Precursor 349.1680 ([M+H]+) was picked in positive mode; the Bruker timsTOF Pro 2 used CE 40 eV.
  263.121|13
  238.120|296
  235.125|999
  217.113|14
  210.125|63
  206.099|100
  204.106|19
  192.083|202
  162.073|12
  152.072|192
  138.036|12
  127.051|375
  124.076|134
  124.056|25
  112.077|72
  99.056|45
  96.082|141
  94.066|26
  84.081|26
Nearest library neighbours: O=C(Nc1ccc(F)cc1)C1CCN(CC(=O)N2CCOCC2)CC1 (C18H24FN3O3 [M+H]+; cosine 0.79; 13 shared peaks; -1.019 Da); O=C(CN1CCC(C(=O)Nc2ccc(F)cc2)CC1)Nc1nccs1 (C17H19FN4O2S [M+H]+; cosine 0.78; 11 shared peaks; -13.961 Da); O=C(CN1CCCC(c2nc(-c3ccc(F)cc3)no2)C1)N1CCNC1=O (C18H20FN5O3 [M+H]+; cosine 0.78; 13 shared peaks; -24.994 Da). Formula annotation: C17H21FN4O3. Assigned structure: O=C(Nc1ccc(F)cc1)C1CCN(CC(=O)N2CCNC2=O)CC1.
